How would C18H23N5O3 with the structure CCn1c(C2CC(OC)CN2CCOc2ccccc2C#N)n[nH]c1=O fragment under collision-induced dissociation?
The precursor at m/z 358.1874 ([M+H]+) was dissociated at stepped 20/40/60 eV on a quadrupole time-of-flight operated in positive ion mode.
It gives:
80.050 : 2% "C5H6N+" | 94.066 : 14% "C6H8N+" | 96.081 : 2% "C6H10N+" | 213.103 : 52% "C13H13N2O+" | 245.130 : 100% "C14H17N2O2+" | 358.187 : 8% "C18H24N5O3+"
Collision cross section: 183.0
